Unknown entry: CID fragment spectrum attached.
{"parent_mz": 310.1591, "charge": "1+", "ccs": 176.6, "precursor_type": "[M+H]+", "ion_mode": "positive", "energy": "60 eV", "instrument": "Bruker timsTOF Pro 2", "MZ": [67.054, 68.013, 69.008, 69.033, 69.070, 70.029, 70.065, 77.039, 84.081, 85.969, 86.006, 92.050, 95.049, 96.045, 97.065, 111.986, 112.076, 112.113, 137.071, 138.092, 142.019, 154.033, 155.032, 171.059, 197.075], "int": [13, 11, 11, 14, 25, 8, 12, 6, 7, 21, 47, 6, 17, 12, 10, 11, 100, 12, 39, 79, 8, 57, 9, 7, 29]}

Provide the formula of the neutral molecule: C15H23N3O2S
Proposed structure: CCCc1cc(O)nc(SC(C)C(=O)NC2CCCC2)n1
